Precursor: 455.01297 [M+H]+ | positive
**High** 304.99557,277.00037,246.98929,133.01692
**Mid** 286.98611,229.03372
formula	C18H15ClN2O6S2
fragments	246.98929 C12H7O2S2+; 133.01692 C4H6ClN2O+
class	Benzodioxoles
smiles	c1(Cl)c(C)noc1NS(=O)(=O)c1ccsc1C(=O)Cc1cc2c(cc1C)OCO2
name	Sitaxsentan
instrument	Orbitrap ID-X
collision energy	NCE 20
